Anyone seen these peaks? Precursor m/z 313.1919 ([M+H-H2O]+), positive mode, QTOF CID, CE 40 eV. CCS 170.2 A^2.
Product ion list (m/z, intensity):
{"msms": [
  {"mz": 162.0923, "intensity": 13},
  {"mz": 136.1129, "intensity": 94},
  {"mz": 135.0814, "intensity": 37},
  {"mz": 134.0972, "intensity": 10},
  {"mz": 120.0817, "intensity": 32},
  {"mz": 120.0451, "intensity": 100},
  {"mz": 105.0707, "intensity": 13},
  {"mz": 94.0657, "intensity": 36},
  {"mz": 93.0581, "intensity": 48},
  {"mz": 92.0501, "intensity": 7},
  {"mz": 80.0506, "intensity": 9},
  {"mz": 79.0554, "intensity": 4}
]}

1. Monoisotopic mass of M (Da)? 330.1943
2. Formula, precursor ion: C19H25N2O2+
3. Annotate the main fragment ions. 162.0923 C10H12NO+; 136.1129 C9H14N+; 134.0972 C9H12N+; 120.0817 C8H10N+; 120.0451 C7H6NO+; 105.0707 C8H9+; 94.0657 C6H8N+; 93.0581 C6H7N+
4. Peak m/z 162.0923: C10H12NO+
5. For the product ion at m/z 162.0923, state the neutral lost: C9H13NO
6. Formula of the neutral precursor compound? C19H26N2O3
7. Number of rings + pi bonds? 8
8. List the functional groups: amide, alcohol, benzene ring, pyrrolidine
9. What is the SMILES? c1ccc(C)cc1C1(NC(=O)C2CC(O)CN2C(C)=O)CCCC1
10. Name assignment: (2R,4R)-1-acetyl-4-hydroxy-N-[1-(3-methylphenyl)cyclopentyl]pyrrolidine-2-carboxamide
